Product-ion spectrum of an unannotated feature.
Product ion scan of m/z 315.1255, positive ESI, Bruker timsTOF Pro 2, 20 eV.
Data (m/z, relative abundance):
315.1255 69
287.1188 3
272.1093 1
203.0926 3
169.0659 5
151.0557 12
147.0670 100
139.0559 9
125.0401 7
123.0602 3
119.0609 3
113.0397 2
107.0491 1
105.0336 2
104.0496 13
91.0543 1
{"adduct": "[M+H]+", "formula": "C16H15FN4O2", "smiles": "OC(COc1ccccc1F)Cn1nnc(-c2ccccc2)n1", "name": "1-(2-fluorophenoxy)-3-(5-phenyl-2H-1,2,3,4-tetrazol-2-yl)propan-2-ol"}
